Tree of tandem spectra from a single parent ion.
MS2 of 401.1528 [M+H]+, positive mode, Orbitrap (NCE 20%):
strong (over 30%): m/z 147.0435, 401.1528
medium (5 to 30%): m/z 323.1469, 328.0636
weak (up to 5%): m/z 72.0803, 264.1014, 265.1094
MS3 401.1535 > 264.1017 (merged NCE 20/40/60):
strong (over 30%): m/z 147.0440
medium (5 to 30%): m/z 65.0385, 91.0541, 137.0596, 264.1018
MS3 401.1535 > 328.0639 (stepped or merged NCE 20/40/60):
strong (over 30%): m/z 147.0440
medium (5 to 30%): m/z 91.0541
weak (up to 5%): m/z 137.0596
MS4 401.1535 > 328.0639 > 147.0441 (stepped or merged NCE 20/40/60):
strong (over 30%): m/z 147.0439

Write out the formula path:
C21H25N2O4S+ -(C4H11NO2S)-> C17H14NO2+
C21H25N2O4S+ -(C4H11N)-> C17H14NO4S+ -(C8H7NO2S)-> C9H7O2+
Provide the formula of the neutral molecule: C21H24N2O4S
Write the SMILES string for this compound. C1Cc2cc(S(=O)(=O)N(CC)CC)ccc2N1C(=O)c1ccc2c(c1)CCO2
